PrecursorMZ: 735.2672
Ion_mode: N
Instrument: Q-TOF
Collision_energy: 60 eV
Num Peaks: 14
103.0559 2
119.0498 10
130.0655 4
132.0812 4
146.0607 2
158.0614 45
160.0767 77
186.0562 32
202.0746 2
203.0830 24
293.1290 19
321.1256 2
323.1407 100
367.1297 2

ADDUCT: [2M-H]-
NEUTRAL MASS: 368.1372
FORMULA: C20H20N2O5
FRAGMENTS: 323.1407 C19H19N2O3-; 160.0767 C10H10NO-; 158.0614 C10H8NO-
SMILES: COc1ccc(CNC(=O)C2CC(=O)N(C)c3ccccc32)cc1C(=O)O
